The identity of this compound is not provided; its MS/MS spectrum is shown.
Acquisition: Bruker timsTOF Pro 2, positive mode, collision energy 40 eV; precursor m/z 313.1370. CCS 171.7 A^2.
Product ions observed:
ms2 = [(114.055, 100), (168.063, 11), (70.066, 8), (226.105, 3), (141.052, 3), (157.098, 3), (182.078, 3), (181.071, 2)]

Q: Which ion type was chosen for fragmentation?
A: [M+H]+
Q: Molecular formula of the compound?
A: C15H18F2N2O3
Q: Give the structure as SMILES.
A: O=C1OCCN1CCN1CCOC(c2ccc(F)c(F)c2)C1
